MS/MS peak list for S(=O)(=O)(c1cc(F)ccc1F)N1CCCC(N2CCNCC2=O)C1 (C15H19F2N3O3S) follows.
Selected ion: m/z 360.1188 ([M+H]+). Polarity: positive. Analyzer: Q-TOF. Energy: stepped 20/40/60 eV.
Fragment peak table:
82.0663 3 C5H8N+
83.0741 2 C5H9N+
113.0206 15 C6H3F2+
129.0156 2
141.0268 5
154.1345 5 C8H16N3+
176.9823 20 C6H3F2O2S+
206.0086 7 C7H6F2NO2S+
260.0561 38 C11H12F2NO2S+
303.0976 3 C13H17F2N2O2S+
332.1249 33 C14H20F2N3O2S+
360.1198 100 C15H20F2N3O3S+
